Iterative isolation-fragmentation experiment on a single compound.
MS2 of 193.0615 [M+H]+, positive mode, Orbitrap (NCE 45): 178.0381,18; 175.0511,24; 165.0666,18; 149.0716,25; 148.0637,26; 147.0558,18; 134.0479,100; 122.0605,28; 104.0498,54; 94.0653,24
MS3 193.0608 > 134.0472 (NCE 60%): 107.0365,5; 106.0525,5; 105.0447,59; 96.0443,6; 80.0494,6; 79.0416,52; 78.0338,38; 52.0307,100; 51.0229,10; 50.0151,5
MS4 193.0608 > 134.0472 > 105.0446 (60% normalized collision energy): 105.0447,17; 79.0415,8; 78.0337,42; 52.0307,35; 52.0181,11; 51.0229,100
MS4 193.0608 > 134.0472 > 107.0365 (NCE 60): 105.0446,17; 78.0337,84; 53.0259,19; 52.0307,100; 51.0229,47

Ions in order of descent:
C9H9N2O3+ -(C2H3O2)-> C7H6N2O+ -(CHO)-> C6H5N2+
C9H9N2O3+ -(C2H3O2)-> C7H6N2O+ -(CHN)-> C6H5NO+
Formula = C9H8N2O3
Smiles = Cn1ncc2cc(C(=O)O)cc(O)c21
